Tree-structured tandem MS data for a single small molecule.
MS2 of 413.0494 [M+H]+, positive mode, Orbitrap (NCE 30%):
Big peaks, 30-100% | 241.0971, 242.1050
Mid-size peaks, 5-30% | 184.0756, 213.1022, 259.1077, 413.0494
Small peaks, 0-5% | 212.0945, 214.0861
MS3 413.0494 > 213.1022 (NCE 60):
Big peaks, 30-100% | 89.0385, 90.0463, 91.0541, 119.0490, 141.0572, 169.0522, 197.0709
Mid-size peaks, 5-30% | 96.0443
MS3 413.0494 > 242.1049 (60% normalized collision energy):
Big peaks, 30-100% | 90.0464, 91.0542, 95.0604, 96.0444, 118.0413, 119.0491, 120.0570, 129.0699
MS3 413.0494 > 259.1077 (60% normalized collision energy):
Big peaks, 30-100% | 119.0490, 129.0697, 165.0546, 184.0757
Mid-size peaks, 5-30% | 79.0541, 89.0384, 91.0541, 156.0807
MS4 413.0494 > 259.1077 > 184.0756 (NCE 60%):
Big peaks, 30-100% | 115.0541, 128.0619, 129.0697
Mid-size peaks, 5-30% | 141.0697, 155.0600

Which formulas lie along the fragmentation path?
C20H18BrN2O3+ -(C7H5BrO2)-> C13H13N2O+
C20H18BrN2O3+ -(C6H4BrO)-> C14H14N2O2+
C20H18BrN2O3+ -(C6H3Br)-> C14H15N2O3+
Question: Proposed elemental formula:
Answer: C20H17BrN2O3
Question: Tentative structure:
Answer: COc1ccc(C(=O)Nc2cccnc2)cc1COc1ccccc1Br
